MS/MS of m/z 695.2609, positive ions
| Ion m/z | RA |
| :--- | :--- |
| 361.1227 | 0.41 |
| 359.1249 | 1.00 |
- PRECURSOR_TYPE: [2M+Na]+
- What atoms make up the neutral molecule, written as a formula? C16H21ClN4O2
- MS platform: Bruker timsTOF Pro 2
- Energy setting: stepped 20/40/60 eV
- Collision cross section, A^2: 247.8
